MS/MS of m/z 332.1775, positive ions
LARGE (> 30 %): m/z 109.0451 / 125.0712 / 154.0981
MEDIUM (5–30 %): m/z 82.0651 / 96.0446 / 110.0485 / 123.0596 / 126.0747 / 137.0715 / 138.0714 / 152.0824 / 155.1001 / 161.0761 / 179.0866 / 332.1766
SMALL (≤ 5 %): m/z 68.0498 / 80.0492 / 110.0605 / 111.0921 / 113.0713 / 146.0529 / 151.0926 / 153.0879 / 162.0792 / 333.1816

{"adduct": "[M+H]+", "candidate_formulas": "C13H25F4N3S (-0.9 ppm), C18H22FN3O2 (+1.9 ppm), C8H20F3N9O2 (+3.1 ppm), C14H28ClF2NO3 (-7.1 ppm); 37 CHNOPSFCl formulas within 10 ppm", "formula": "C18H22FN3O2", "smiles": "CC(CC(=O)N1CCc2c(O)nn(C)c2C1)Cc1cccc(F)c1", "instrument": "Bruker timsTOF Pro 2", "collision_energy": "40 eV", "ccs": "171.8"}
